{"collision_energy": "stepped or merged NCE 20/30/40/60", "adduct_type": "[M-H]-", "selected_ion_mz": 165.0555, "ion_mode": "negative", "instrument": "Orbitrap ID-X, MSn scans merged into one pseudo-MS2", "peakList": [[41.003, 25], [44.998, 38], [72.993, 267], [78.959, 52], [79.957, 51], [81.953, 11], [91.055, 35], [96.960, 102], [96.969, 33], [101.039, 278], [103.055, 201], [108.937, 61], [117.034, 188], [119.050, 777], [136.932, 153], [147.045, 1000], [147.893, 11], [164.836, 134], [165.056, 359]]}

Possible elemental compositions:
C7H12F2S (0.0 ppm), C9H10O3 (-1.3 ppm), C4H11ClN4O (+3.8 ppm)
Composition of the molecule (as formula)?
C9H10O3
Chemical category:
Phenylpropanoids and polyketides / Phenylpropanoic acids
Q: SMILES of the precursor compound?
O=C(O)C(O)Cc1ccccc1
Structure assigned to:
DL-3-Phenyllactic acid
Which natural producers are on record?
Grosmannia huntii, Grosmannia crassivaginata
